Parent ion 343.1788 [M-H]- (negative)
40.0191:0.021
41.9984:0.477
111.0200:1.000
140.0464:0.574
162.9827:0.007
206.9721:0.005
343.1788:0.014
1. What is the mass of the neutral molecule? 344.1848
2. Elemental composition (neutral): C18H24N4O3
3. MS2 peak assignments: 140.0464 C5H6N3O2-; 111.0200 C4H3N2O2-; 41.9984 CNO-
4. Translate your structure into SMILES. N1C(=O)NC(=O)C12CN(C(=O)NC(c1ccc(CC)cc1)C(C)C)C2
5. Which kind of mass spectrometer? Orbitrap ID-X, MSn scans merged into one pseudo-MS2
6. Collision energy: merged NCE 20/30/40/60
